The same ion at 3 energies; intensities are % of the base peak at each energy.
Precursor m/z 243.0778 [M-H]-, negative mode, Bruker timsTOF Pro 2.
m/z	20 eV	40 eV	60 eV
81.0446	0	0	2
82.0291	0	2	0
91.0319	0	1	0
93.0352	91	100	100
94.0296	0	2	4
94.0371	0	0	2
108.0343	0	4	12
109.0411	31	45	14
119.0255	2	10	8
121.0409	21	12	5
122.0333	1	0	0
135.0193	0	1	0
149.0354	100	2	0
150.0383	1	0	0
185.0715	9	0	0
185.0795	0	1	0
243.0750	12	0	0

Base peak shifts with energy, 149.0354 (C7H5N2O2-) first, then 93.0352 (C6H5O-) at the top of the ramp.
Formula: C13H12N2O3
Smiles: O=C(COc1ccccc1)Nc1cccnc1O
